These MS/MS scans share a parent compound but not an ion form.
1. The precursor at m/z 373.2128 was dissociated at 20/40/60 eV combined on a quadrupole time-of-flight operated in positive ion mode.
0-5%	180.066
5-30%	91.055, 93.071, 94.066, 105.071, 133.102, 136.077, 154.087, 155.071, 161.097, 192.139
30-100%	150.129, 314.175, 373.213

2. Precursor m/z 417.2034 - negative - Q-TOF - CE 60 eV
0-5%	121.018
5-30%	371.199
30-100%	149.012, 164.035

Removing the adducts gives 372.2055 from 373.2128 as [M+H]+; 372.2052 from 417.2034 as [M+HCOO]-.
Formula: C21H28N2O4
Fragments: from the [M+HCOO]- precursor, 371.199 C21H27N2O4-; 164.035 C8H6NO3-
Smiles: c1(OC)cc(NC(=O)C23CC4CC(CC(NC(C)=O)(C4)C2)C3)cc(OC)c1
